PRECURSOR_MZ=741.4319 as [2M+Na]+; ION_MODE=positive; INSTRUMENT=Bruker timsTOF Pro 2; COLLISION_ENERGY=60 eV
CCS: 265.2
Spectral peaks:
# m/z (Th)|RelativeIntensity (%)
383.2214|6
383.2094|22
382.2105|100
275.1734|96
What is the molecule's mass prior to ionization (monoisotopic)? 359.2209. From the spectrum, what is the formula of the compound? C20H29N3O3. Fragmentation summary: 382.2105 C20H29N3NaO3+; 275.1734 C14H24N2NaO2+. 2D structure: c1(C(=O)N2CCC3(CC2)CC(C)N(C(=O)C2CC(O)C2)C3)[nH]ccc1C.
